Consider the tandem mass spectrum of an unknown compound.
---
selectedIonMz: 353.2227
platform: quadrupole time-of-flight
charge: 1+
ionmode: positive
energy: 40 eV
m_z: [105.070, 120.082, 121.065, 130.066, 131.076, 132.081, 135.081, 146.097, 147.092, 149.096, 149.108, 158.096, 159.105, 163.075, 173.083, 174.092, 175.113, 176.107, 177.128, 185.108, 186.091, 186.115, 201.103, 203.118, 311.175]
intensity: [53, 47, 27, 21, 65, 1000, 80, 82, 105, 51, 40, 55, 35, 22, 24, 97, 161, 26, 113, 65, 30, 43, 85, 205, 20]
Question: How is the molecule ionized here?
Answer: [M+H]+
Question: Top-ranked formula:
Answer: C22H28N2O2
Question: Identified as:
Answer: 2-[5-methyl-2-(propan-2-yl)phenoxy]-N-(1,2,3,4-tetrahydroisoquinolin-8-yl)propanamide
Question: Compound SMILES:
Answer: Cc1ccc(C(C)C)c(OC(C)C(=O)Nc2cccc3c2CNCC3)c1
